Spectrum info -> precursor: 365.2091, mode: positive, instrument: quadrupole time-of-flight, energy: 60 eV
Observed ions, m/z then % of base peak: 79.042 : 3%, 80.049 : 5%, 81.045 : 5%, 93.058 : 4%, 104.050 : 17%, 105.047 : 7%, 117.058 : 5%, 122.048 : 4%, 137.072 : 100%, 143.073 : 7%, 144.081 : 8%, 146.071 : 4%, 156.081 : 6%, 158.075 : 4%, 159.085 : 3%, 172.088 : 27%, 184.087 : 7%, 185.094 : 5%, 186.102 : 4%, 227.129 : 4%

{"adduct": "[M+H]+", "candidate_formulas": "C20H24N6O (+1.8 ppm), C12H28N8O3S (+3.6 ppm), C22H30F2S (-5.0 ppm); 43 CHNOPSFCl formulas within 10 ppm", "formula": "C20H24N6O", "fragments": "172.088 C10H10N3+, 137.072 C7H9N2O+, 104.050 C7H6N+", "smiles": "CCc1cc(C(=O)N2CCC(c3cc(-c4ccncc4)[nH]n3)CC2)n(C)n1", "name": "4-{3-[1-(3-ethyl-1-methyl-1H-pyrazole-5-carbonyl)piperidin-4-yl]-1H-pyrazol-5-yl}pyridine"}
